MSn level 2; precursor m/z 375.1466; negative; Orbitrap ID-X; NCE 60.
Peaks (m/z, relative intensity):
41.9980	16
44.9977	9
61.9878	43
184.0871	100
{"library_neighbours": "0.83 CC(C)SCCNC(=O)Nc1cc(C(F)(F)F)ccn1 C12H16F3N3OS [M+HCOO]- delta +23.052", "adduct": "[M-H]-", "neutral_mass": "376.1535", "candidate_formulas": "C21H20N4O3 (+0.9 ppm), C11H21FN10O2S (-4.0 ppm), C16H29ClN4S2 (+4.4 ppm); 51 CHNOPSFCl formulas within 5 ppm", "formula": "C21H20N4O3", "fragments": "44.9977 CHO2-; 41.9980 CNO-", "smiles": "O=C(c1ccc2c(c1)OCO2)N1CCN(c2cc(-c3ccccc3)[nH]n2)CC1"}
